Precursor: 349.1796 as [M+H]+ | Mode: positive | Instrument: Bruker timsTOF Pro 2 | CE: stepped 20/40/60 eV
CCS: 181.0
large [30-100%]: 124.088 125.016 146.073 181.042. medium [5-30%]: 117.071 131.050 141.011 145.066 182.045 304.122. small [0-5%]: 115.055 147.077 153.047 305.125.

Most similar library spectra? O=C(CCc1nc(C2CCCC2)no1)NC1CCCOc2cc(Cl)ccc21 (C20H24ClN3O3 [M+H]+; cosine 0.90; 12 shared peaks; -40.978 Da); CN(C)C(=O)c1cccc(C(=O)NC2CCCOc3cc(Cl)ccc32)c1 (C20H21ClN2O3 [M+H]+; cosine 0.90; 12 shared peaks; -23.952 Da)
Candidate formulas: C13H22F2N6O3 (+0.5 ppm), C18H25ClN4O (+1.8 ppm), C12H27ClF2N4O3 (-4.7 ppm), C21H23F3O (+6.4 ppm); 52 CHNOPSFCl formulas within 10 ppm
Neutral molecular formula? C18H25ClN4O
Write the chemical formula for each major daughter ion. 181.042 C10H10ClO+, 125.016 C7H6Cl+, 124.088 C6H10N3+
Candidate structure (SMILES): CN(C)C(CNC1CCCOc2cc(Cl)ccc21)c1cnn(C)c1
What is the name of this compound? 8-chloro-N-[2-(dimethylamino)-2-(1-methyl-1H-pyrazol-4-yl)ethyl]-2,3,4,5-tetrahydro-1-benzoxepin-5-amine
